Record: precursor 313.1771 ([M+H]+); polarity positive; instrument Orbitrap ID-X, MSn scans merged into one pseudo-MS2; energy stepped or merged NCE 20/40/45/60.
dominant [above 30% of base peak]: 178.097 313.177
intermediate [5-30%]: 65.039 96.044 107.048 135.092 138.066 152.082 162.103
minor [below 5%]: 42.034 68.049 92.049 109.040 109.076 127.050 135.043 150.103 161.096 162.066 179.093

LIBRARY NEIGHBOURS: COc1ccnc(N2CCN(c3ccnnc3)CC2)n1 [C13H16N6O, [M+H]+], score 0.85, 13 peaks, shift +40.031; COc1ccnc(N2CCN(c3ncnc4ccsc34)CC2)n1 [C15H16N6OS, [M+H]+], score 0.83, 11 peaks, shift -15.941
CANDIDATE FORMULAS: C16H20N6O (-0.1 ppm), C18H23F3O (-0.9 ppm), C11H20F4N6 (+4.1 ppm), C15H24N2O5 (+4.2 ppm), C13H26F2N2O2S (+4.9 ppm); 16 CHNOPSFCl formulas within 5 ppm
FORMULA: C16H20N6O
FRAGMENTS: 178.097 C9H12N3O+, 162.103 C9H12N3+, 152.082 C7H10N3O+
GROUPS: methoxy, piperazine, pyrimidine
SMILES: COc1ccnc(N2CCN(c3cc(C4CC4)ncn3)CC2)n1
